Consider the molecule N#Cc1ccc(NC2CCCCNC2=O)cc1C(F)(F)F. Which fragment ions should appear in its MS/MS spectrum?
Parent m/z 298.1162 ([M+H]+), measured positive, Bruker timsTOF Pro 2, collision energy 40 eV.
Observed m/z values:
84.0816 (437, C5H10N+), 156.0685 (96, C10H8N2+), 167.0418 (92, C8H5F2N2+), 170.0212 (100, C8H3F3N+), 187.0490 (81, C8H6F3N2+), 197.0334 (535, C9H4F3N2+), 198.0315 (81), 199.0482 (159, C9H6F3N2+), 205.0574 (123, C11H7F2N2+), 211.0485 (119, C10H6F3N2+), 225.0644 (565, C11H8F3N2+), 253.0955 (999, C13H12F3N2+)
Ion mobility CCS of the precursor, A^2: 170.3
